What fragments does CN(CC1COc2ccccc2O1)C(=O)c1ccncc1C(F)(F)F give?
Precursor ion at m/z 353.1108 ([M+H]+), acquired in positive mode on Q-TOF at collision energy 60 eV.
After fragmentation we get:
mz=148.038 int=100 [C6H5F3N+]; mz=146.022 int=43 [C6H3F3N+]; mz=147.035 int=30; mz=174.017 int=12 [C7H3F3NO+]; mz=121.029 int=10 [C7H5O2+]; mz=128.031 int=8; mz=91.055 int=8; mz=119.011 int=7; mz=126.016 int=5; mz=77.039 int=5; mz=103.055 int=4; mz=176.069 int=3; mz=229.059 int=3 [C10H8F3N2O+]; mz=161.045 int=3; mz=142.047 int=2
Collision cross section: 170.5
